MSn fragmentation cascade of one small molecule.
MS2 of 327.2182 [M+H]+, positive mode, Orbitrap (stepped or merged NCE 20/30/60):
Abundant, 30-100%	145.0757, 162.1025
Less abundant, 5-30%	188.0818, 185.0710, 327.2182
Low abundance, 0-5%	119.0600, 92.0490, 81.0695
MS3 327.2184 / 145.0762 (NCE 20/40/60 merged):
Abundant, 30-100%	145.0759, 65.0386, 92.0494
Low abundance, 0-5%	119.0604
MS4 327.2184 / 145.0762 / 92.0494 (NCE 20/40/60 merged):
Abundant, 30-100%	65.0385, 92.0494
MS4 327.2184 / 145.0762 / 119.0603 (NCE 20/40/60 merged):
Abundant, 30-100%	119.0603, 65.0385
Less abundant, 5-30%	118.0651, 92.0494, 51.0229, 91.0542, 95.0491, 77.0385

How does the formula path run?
C19H27N4O+, minus C10H18N2O gives C9H9N2+, minus C3H3N gives C6H6N+
C19H27N4O+, minus C10H18N2O gives C9H9N2+, minus C2H2 gives C7H7N2+
Question: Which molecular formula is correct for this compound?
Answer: C19H26N4O
Question: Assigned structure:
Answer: c1ccc2nc(C(C)NC(=O)NC3CCC4CCCC4C3)[nH]c2c1
